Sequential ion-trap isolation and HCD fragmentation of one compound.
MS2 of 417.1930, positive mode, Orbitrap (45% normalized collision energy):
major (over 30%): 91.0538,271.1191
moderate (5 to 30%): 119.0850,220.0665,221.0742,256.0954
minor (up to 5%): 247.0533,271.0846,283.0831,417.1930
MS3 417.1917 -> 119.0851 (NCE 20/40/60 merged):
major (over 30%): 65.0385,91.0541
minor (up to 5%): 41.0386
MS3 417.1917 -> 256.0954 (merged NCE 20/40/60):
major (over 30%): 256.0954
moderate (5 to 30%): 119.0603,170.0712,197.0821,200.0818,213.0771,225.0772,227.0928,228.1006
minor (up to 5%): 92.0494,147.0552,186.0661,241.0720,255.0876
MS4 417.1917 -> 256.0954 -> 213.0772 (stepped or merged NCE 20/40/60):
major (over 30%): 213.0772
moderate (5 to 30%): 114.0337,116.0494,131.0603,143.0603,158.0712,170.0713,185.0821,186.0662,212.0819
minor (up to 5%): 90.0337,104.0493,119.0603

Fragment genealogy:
C24H25N4O3+ -(C15H14N4O3)-> C9H11+
C24H25N4O3+ -(C11H13O)-> C13H12N4O2+
1. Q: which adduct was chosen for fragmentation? [M+H]+
2. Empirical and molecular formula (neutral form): C24H24N4O3
3. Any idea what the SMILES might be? c1cccc(C(CC)C(=O)Nc2cc(-c3cn4nc(OC)ccc4n3)ccc2OC)c1
